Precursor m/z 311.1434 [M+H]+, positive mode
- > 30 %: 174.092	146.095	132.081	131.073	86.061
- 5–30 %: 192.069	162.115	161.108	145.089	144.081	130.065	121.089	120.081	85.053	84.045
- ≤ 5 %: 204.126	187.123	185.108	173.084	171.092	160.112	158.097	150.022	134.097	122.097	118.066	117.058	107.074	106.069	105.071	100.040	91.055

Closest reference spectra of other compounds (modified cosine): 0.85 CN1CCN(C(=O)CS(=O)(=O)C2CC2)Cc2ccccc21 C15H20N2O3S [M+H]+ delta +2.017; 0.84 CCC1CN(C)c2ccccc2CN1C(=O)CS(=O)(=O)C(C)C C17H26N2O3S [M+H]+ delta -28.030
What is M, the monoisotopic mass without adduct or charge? 310.1351
Suggest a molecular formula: C15H22N2O3S
Determine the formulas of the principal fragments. 174.092 C11H12NO+; 162.115 C10H14N2+; 146.095 C10H12N+; 145.089 C10H11N+; 132.081 C9H10N+; 131.073 C9H9N+; 86.061 C4H8NO+; 85.053 C4H7NO+
Lost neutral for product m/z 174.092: C4H11NO2S
Degrees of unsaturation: 6
Inferred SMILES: CC(C)S(=O)(=O)CC(=O)N1CCN(C)c2ccccc2C1
Which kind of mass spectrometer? Bruker timsTOF Pro 2
CE: 40 eV
Collision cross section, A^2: 166.4
